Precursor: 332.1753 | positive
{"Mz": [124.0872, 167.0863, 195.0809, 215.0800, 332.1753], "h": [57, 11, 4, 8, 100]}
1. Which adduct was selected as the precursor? [M+H]+
2. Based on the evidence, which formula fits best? C21H21N3O
3. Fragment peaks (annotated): 167.0863 C13H11+, 124.0872 C6H10N3+
4. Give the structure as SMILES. Cc1cc(C)nc(NC(=O)CC(c2ccccc2)c2ccccc2)n1
5. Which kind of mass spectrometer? Orbitrap ID-X
6. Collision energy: NCE 20
